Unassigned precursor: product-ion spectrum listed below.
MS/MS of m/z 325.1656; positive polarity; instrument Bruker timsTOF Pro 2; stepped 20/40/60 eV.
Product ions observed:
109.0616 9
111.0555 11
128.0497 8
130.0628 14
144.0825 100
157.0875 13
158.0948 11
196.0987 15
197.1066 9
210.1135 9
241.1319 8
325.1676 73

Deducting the [M+H]+ adduct from the precursor gives 325.1656 - 1.0073 = 324.1583 Da.
My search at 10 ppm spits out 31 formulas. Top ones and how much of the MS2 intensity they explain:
C18H20N4O2 -0.9 ppm, 96%
C15H21FN4O3 -4.5 ppm, 92%
C10H21FN6O5 +8.0 ppm, 96%
Result: C18H20N4O2 (-0.9 ppm, RDBE 11). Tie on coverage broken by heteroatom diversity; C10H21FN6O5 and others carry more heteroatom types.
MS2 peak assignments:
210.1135 C14H14N2+, loss of C4H7N2O2
196.0987 C13H12N2+, loss of C5H9N2O2
158.0948 C11H12N+, loss of C7H9N3O2
157.0875 C11H11N+, loss of C7H10N3O2
144.0825 C10H10N+, loss of C8H11N3O2
111.0555 C5H7N2O+, loss of C13H14N2O
109.0616 C5H7N3+, loss of C13H14NO2
Substructure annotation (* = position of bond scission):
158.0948 *Cc1cc(C)nc2ccccc12
157.0875 *Cc1cc(C)nc2ccccc12
144.0825 *c1cc(C)nc2ccccc12
111.0555 *CC(*)c1nc(C)no1
The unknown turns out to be (3R,5R)-5-(3-methyl-1,2,4-oxadiazol-5-yl)-1-[(2-methylquinolin-4-yl)methyl]pyrrolidin-3-ol; its formula is C18H20N4O2 and its SMILES is Cc1cc(CN2CC(O)CC2c2nc(C)no2)c2ccccc2n1.
Any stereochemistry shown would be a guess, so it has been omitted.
